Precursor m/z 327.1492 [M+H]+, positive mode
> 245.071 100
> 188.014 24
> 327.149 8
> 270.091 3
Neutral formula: C14H22N4O3S. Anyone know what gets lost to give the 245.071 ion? C6H10. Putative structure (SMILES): Cc1nnc(S(=O)(=O)CC(=O)NC2CC2)n1C1CCCCC1. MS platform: Bruker timsTOF Pro 2. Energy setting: 20 eV. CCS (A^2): 175.0.
